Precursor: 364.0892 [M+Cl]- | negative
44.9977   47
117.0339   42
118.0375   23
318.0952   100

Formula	C17H19N3O2S
Smiles	Cn1cc(C(O)CNC(=O)NCc2cccs2)c2ccccc21
Instrument	Orbitrap ID-X
Collision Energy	NCE 15/20/60 merged
